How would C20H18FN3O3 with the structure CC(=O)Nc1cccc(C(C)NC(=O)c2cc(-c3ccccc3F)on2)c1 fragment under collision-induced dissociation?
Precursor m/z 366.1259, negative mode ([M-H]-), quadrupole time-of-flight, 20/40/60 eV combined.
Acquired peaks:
65.9988 (14) (C3NO-); 95.0304 (4) (C6H4F-);
118.0665 (8) (C8H8N-); 120.0247 (3);
142.0304 (18) (C9H4NO-); 160.0767 (7) (C10H10NO-);
162.0363 (100) (C9H5FNO-); 366.1264 (8) (C20H17FN3O3-)
CCS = 185.6
